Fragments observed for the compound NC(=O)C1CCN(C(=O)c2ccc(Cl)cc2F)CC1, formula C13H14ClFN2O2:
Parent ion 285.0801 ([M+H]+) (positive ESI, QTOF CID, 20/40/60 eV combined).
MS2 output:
30-100%	156.986 [C7H3ClFO+] 128.991 [C6H3ClF+]
5-30%	240.059 [C12H12ClFNO+] 268.054 [C13H12ClFNO2+] 285.081 [C13H15ClFN2O2+] 108.985 [C6H2Cl+]
